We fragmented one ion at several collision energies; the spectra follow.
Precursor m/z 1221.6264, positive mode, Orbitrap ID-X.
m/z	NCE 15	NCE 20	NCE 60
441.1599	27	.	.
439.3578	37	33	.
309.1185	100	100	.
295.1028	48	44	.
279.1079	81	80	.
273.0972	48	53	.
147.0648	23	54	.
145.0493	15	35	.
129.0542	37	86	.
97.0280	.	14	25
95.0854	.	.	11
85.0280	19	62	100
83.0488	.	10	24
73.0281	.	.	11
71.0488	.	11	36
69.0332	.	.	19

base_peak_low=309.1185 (C12H21O9+); base_peak_high=85.0280 (C4H5O2+)
{"adduct": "[M+H]+", "fragments": "441.1599 C17H29O13+, 309.1185 C12H21O9+, 295.1028 C11H19O9+, 279.1079 C11H19O8+, 273.0972 C12H17O7+, 147.0648 C6H11O4+, 145.0493 C6H9O4+, 129.0542 C6H9O3+", "formula": "C59H96O26", "np_class": "Terpenoids / Triterpenoids", "smiles": "CC1OC(OC2C(CO)OC(OCC3OC(OC(=O)C45CCC(C)(C)CC4C4=CCC6C7(C)CCC(OC8OCC(O)C(O)C8OC8OC(CO)C(O)C(O)C8O)C(C)(C)C7CCC6(C)C4(C)CC5)C(O)C(O)C3O)C(O)C2O)C(O)C(O)C1O", "name": "Ciwujianoside A1", "reported_from": "Eleutherococcus senticosus, Anemone flaccida, Caulophyllum thalictroides"}
